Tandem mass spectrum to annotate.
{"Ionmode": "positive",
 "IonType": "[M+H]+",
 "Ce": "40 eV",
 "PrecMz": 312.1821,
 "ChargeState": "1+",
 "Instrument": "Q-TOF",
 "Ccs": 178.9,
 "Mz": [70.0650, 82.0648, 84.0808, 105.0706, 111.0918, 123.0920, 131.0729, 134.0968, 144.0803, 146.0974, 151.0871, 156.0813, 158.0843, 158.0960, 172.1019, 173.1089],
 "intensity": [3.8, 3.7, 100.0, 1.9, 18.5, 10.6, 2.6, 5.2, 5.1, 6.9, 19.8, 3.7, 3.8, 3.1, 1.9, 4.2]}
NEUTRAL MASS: 311.1746
FRAGMENTS: 144.0803 C10H10N+; 134.0968 C9H12N+; 84.0808 C5H10N+
FORMULA: C17H21N5O
RDBE: 10
SMILES: Cc1ccc2c(c1)CCN2C(=O)c1cn(CC2CCCN2)nn1
